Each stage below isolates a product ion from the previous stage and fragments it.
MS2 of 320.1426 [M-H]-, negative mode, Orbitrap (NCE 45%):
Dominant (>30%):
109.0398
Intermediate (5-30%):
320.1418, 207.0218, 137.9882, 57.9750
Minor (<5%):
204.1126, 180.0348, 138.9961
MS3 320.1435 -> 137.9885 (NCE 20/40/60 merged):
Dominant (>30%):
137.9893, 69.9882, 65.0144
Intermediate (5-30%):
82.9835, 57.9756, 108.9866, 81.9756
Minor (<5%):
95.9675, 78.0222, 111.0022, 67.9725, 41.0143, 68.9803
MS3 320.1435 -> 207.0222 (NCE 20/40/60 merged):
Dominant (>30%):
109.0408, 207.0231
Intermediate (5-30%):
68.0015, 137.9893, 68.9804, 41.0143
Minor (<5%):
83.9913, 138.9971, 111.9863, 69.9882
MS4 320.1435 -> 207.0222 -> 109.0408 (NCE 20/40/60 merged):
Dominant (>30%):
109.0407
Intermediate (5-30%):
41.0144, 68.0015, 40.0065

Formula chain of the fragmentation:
C16H22N3O2S- -(C11H20NO)-> C5H2N2OS-
C16H22N3O2S- -(C7H15N)-> C9H7N2O2S-
Formula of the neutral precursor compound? C16H23N3O2S. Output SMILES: CCC1CCCCN1C(=O)Cc1csc(NC(=O)C2CC2)n1.
